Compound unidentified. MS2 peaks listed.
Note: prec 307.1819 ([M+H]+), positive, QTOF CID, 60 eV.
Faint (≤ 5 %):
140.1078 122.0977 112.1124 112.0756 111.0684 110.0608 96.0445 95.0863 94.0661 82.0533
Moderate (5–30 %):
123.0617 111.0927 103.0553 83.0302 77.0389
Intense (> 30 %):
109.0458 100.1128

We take [M+H]+, so the intact neutral weighs 307.1819 - 1.0073 = 306.1746 Da.
How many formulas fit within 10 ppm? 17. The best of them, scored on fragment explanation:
C17H23FN2O2 +0.9 ppm, 97%
C10H20F2N8O +5.9 ppm, 90%
C13H19FN8 +9.6 ppm, 95%
No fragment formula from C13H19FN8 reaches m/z 140.1078, yet C17H23FN2O2 explains it as C8H14NO+.
The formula C17H23FN2O2 best accounts for the observed fragments, at +0.9 ppm and RDBE 7.
Taking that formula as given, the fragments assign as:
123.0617 C8H8F+, loss of C9H16N2O2
111.0927 C6H11N2+, loss of C11H13FO2
109.0458 C7H6F+, loss of C10H18N2O2; fluorobenzyl
100.1128 C6H14N+, loss of C11H10FNO2
77.0389 C6H5+, loss of C11H19FN2O2; phenyl
Annotation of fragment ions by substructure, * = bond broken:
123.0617 *CCc1ccc(F)cc1
109.0458 *Cc1ccc(F)cc1
100.1128 *NCC(*)(CC)CC
77.0389 *c1ccc(*)cc1
The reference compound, CCC1(CC)CNC(=O)C1NC(=O)CCc1ccc(F)cc1, has the formula C17H23FN2O2.
